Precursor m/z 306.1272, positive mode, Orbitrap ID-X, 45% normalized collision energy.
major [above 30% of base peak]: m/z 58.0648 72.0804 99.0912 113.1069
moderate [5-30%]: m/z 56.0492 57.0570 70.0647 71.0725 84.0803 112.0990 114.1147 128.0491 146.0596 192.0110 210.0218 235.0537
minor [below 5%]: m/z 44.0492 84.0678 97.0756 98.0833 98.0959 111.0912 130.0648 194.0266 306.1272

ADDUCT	[M+H]+
PRECURSOR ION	C15H20N3O2S+
FRAGMENTS	235.0537 C11H11N2O2S+; 113.1069 C6H13N2+; 99.0912 C5H11N2+; 72.0804 C4H10N+; 58.0648 C3H8N+
FORMULA	C15H19N3O2S
SMILES	CCN1CCN(S(=O)(=O)c2cccc3cccnc23)CC1
